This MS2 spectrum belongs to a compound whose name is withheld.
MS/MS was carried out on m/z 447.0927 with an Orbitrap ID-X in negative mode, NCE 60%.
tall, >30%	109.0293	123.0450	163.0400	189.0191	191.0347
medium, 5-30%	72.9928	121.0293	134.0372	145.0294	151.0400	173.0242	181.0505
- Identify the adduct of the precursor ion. [M-H]-
- Propose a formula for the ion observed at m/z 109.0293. C6H5O2-
- State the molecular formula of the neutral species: C21H20O11
- Number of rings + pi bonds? 12
- Resolved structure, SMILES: COc1ccc(C=CC(=O)OC(C(=O)O)C(O)(Cc2ccc(O)c(O)c2)C(=O)O)cc1O
- Record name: Cimicifugic acid B
